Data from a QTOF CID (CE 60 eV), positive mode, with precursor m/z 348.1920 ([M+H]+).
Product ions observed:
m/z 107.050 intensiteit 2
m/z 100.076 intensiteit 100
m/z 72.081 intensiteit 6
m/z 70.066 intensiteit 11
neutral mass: 347.1845
precursor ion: C18H26N3O4+
fragments: 100.076 C5H10NO+, 72.081 C4H10N+, 70.066 C4H8N+
diagnostic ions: 100.076 = methylene-morpholinium
formula: C18H25N3O4
rdbe: 8
groups: amide; phenol; tertiary amine; benzene ring; piperazine; morpholine
name: 2-(2-hydroxyphenyl)-1-{4-[2-(morpholin-4-yl)acetyl]piperazin-1-yl}ethan-1-one
smiles: O=C(Cc1ccccc1O)N1CCN(C(=O)CN2CCOCC2)CC1
